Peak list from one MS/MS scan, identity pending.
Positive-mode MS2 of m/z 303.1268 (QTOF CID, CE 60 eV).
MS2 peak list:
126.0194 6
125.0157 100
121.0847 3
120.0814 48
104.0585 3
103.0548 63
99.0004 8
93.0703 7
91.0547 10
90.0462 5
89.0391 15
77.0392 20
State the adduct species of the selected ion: [M+H]+. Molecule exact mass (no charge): 302.1186. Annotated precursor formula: C17H20ClN2O+. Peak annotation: 125.0157 C7H6Cl+, 120.0814 C8H10N+, 103.0548 C8H7+, 89.0391 C7H5+, 77.0392 C6H5+. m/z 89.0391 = C7H5+. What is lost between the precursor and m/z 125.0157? C10H14N2O. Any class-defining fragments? 125.0157 = chlorobenzyl, 120.0814 = phenylalanine immonium, 91.0547 = benzyl/tropylium, 77.0392 = phenyl. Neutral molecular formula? C17H19ClN2O. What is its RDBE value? 9. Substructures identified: amide, primary amine, benzene ring, aryl chloride. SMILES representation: CN(Cc1ccc(Cl)cc1)C(=O)C(N)Cc1ccccc1.
